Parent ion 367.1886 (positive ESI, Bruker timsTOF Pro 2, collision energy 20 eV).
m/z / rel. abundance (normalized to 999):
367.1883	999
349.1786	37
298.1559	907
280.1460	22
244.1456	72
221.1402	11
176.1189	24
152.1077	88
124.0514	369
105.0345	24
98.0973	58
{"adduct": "[M+H]+", "formula": "C19H22N6O2", "smiles": "O=C(CCn1cncn1)N1CCCCCC1c1noc(-c2ccccc2)n1"}
